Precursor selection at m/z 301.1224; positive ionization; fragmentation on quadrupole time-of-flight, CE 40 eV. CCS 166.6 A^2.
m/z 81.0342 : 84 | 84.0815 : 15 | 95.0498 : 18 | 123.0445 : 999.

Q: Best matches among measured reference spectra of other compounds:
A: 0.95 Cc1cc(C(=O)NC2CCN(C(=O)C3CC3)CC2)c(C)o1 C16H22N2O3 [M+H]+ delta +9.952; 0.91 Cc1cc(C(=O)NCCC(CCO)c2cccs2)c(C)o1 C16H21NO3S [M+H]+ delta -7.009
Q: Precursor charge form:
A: [M+H]+
Q: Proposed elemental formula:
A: C13H20N2O4S
Q: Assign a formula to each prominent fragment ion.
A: 123.0445 C7H7O2+, 81.0342 C5H5O+
Q: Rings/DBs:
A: 5
Q: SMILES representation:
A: C1CC(NC(=O)c2cc(C)oc2C)CCN1S(C)(=O)=O
Q: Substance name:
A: N-(1-methanesulfonylpiperidin-4-yl)-2,5-dimethylfuran-3-carboxamide
